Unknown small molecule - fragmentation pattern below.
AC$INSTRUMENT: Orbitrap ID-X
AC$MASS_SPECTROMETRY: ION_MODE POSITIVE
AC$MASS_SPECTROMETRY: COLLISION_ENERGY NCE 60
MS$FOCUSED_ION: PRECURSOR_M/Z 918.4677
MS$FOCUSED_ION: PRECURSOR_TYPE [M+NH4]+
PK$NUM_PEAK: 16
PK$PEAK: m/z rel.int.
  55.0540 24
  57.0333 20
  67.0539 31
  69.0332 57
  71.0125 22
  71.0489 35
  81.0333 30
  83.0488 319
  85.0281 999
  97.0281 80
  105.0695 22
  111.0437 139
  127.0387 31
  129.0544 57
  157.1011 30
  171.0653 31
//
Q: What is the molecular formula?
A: C44H68O19
Q: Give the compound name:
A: challenge-055
Q: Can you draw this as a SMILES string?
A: COC1CC(OC2CCC3(C)C(CCC4C3CCC3(C)C(C5=CC(=O)OC5)C(OC(C)=O)CC43O)C2)OC(C)C1OC1OC(COC2OC(CO)C(O)C(O)C2O)C(O)C(O)C1O
Q: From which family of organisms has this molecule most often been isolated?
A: Apocynaceae
